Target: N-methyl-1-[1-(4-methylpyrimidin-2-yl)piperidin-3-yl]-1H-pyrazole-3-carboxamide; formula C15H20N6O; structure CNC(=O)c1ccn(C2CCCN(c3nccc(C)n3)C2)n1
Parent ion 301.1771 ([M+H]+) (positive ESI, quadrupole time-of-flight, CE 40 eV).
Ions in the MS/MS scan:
**dominant, >30%** 122.0719 [C6H8N3+] 148.0876 [C8H10N3+] 176.1189 [C10H14N3+]
**intermediate, 5-30%** 93.0453 [C5H5N2+]
**minor, <5%** 110.0716 [C5H8N3+] 174.1032 [C10H12N3+]
